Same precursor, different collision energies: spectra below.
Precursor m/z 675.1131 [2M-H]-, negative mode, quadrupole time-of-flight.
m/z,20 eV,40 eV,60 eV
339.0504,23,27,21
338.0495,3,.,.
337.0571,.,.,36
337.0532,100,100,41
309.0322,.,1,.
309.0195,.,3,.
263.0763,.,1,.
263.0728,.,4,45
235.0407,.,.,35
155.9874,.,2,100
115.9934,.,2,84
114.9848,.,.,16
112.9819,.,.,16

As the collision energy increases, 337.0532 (C14H14ClN4O2S-) gives way to 155.9874 (C4H2N3O2S-) as the dominant ion.
Question: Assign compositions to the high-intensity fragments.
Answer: 337.0532 C14H14ClN4O2S-; 155.9874 C4H2N3O2S-; 112.9819 C3HN2OS-
Question: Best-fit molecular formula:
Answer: C14H15ClN4O2S
Question: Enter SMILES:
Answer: O=C(CSc1n[nH]c(=O)[nH]1)NC1(c2ccc(Cl)cc2)CCC1
